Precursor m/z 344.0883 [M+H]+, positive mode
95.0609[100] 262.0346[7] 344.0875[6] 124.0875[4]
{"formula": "C14H15F2N3O3S", "rdbe": "8", "smiles": "CN(Cc1cnn(C)c1)C(=O)CS(=O)(=O)c1ccc(F)c(F)c1", "instrument": "Bruker timsTOF Pro 2", "collision_energy": "20/40/60 eV combined", "ccs": "173.6"}
